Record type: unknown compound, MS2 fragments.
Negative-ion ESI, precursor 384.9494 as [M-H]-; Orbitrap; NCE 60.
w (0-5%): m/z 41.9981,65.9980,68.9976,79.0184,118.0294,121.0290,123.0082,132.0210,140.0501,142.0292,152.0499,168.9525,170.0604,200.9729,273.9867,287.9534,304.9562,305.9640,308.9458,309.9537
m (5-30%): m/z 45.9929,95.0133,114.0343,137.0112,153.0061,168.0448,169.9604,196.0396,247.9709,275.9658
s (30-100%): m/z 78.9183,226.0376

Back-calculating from [M-H]-, 384.9494 + 1.0073 yields a neutral mass of 385.9567 Da.
Allowing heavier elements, C13H11BrN2O5S fits at -1.4 ppm (RDBE 9).
What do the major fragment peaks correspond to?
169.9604 C6H5BrN-, loss of C7H5NO5S
168.9525 C6H4BrN-, loss of C7H6NO5S
137.0112 C6H3NO3-, loss of C7H7BrNO2S
78.9183 Br-, loss of C13H10N2O5S; bromide
45.9929 NO2-, loss of C13H10BrNO3S
Best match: COc1ccc(S(=O)(=O)Nc2ccc(Br)cc2)cc1[N+](=O)[O-] [C13H11BrN2O5S]
